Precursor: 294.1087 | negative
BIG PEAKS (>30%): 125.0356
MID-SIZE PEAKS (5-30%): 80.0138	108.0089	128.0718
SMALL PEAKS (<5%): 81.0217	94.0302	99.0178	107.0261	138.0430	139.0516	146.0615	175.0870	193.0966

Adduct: [M-H]-
Formula: C13H17N3O5
Fragments: 128.0718 C6H10NO2-, 125.0356 C5H5N2O2-, 108.0089 C5H2NO2-, 81.0217 C4H3NO-, 80.0138 C4H2NO-
Smiles: Cn1c(=O)ccn(CC(=O)N2CCCCC2C(=O)O)c1=O
Instrument: Bruker timsTOF Pro 2
Collision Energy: 60 eV
Ccs: 169.3
